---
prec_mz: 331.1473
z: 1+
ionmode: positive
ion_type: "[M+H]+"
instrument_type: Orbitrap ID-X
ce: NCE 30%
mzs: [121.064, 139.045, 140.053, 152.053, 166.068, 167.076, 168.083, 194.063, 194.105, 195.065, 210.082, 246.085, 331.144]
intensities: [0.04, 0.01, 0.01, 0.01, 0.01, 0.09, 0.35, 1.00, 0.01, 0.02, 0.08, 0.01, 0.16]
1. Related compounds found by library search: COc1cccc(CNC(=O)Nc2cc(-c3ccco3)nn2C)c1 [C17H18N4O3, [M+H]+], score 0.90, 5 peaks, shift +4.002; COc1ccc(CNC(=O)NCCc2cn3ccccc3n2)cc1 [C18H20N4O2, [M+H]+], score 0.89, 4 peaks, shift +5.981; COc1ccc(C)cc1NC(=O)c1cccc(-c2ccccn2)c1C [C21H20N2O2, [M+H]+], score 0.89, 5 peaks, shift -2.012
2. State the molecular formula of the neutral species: C18H22N2O2S
3. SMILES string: CCN1CCCc2cc(C(=O)NCc3cccc(OC)c3)sc21
4. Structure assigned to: 7-ETHYL-N-[(3-METHOXYPHENYL)METHYL]-4H,5H,6H,7H-THIENO[2,3-B]PYRIDINE-2-CARBOXAMIDE
